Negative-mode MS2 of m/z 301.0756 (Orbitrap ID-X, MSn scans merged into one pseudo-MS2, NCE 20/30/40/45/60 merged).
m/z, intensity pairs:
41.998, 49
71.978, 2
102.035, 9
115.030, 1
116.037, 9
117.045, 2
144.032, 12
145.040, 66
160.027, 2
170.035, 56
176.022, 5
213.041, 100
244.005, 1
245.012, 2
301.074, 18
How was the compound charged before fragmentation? [M-H]-. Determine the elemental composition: C14H14N4O2S. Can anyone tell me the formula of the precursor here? C14H13N4O2S-. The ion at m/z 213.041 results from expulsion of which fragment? C4H8S. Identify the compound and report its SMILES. CCCCSc1nc(=O)c2nc3ccccc3c(=O)n2[nH]1.
